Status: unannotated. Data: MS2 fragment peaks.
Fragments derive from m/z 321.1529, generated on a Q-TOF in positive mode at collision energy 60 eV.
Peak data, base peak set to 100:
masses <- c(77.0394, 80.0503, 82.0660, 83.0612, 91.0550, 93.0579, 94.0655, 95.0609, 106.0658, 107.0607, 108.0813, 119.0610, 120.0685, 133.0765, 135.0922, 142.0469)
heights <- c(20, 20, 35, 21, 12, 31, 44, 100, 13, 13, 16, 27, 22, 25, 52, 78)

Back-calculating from [M+H]+, 321.1529 - 1.0073 yields a neutral mass of 320.1456 Da.
Of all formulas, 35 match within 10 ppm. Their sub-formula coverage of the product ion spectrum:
C11H16N10O2 -0.5 ppm, 100%
C13H19F3N4O2 -1.2 ppm, 100%
C16H18F2N4O +2.4 ppm, 100%
C9H15F3N10 +7.2 ppm, 100%
Fragment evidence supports C16H18F2N4O and C11H16N10O2 equally; accepted formula C16H18F2N4O at +2.4 ppm with RDBE 9.
Formulas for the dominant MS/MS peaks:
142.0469 C7H6F2N+, loss of C9H13N3O
135.0922 C8H11N2+, loss of C8H8F2N2O
133.0765 C8H9N2+, loss of C8H10F2N2O
120.0685 C7H8N2+, loss of C9H11F2N2O
95.0609 C5H7N2+, loss of C11H12F2N2O
94.0655 C6H8N+, loss of C10H11F2N3O
82.0660 C5H8N+, loss of C11H11F2N3O
Structural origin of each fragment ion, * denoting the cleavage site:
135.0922 *CCCC(*)c1ccnn1C
133.0765 *CCCC(*)c1ccnn1C
120.0685 *CCC(*)c1ccnn1C
95.0609 *C(*)c1ccnn1C
The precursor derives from N-(3,4-difluorophenyl)-2-[2-(1-methyl-1H-pyrazol-5-yl)pyrrolidin-1-yl]acetamide (C16H18F2N4O), SMILES Cn1nccc1C1CCCN1CC(=O)Nc1ccc(F)c(F)c1.
